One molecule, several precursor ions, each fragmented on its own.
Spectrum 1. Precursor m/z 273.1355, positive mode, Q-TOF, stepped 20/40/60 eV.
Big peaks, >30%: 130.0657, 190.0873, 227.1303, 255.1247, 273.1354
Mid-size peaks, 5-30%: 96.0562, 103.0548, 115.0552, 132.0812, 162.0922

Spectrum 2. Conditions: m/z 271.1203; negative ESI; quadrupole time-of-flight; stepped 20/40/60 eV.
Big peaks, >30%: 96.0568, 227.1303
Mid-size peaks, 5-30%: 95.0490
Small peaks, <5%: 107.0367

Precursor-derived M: 272.1282 from 273.1355 as [M+H]+; 272.1276 from 271.1203 as [M-H]-.
formula	C14H16N4O2
fragments	from the [M-H]- precursor, 227.1303 C13H15N4-, 107.0367 C4H3N4-, 96.0568 C4H6N3-
smiles	Cc1n[nH]c(CN2Cc3ccccc3C(C(=O)O)C2)n1
name	2-[(3-methyl-1H-1,2,4-triazol-5-yl)methyl]-1,2,3,4-tetrahydroisoquinoline-4-carboxylic acid
